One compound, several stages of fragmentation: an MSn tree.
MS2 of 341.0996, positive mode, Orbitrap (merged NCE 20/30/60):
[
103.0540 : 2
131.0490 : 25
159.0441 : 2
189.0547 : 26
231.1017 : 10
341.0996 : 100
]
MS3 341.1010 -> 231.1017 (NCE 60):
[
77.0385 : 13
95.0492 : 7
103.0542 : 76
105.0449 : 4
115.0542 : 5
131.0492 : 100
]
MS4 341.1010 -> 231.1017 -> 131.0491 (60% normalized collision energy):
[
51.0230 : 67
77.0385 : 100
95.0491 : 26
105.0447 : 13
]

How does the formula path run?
C17H18NaO6+ -(C3H3NaO3)-> C14H15O3+ -(C5H8O2)-> C9H7O+
Adduct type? [M+Na]+
Write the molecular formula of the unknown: C17H18O6
Name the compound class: Phenylpropanoids and polyketides > Coumarins and derivatives
Connectivity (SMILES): O=c1ccc2ccc(OC)c(C(OC(C)=O)C(=O)C(C)C)c2o1
Compound: Hainanmurpanin
